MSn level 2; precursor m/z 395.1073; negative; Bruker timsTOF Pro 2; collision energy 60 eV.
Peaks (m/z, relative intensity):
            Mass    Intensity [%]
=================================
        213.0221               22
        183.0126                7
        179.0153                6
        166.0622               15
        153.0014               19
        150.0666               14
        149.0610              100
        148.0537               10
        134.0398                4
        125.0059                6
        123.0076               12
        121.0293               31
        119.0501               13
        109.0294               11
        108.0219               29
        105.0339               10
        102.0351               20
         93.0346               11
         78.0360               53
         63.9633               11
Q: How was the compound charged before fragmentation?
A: [M-H]-
Q: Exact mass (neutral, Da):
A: 396.1144
Q: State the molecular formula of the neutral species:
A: C21H20N2O4S
Q: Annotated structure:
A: O=S(=O)(NC(c1ccccc1)c1ccncc1)c1ccc2c(c1)OCCCO2
